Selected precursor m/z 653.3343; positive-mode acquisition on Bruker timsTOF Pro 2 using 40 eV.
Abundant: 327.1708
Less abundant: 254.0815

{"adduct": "[2M+H]+", "formula": "C19H22N2O3", "precursor_ion": "C38H45N4O6+", "fragments": "327.1708 C19H23N2O3+; 254.0815 C15H12NO3+", "groups": "amide, methoxy, benzene ring", "smiles": "CCN(CC)C(=O)c1cccc(NC(=O)c2ccccc2OC)c1"}
